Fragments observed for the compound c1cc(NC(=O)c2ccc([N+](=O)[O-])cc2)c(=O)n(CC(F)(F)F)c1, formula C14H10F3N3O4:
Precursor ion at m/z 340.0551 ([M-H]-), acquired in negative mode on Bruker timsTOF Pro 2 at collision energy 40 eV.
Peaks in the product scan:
idx | m/z | Intensität %
1 | 101.0139 | 2
2 | 118.0290 | 7
3 | 122.0248 | 32
4 | 131.0377 | 3
5 | 150.0235 | 17
6 | 177.0106 | 22
7 | 178.0543 | 5
8 | 194.0485 | 2
9 | 198.0601 | 17
10 | 210.0602 | 35
11 | 226.0543 | 58
12 | 226.0620 | 9
13 | 236.0473 | 9
14 | 252.0437 | 4
15 | 256.0530 | 65
16 | 280.0358 | 3
17 | 300.0426 | 100
Collision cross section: 172.4
